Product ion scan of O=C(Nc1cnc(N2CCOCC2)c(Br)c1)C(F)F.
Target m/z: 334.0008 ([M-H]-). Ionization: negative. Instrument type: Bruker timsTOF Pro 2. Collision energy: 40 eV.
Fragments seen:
strong (>30%): 78.9187 198.0481 334.0014
medium (5-30%): 185.0164 196.0320 210.0484 275.9581 289.9762
CCS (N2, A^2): 164.8
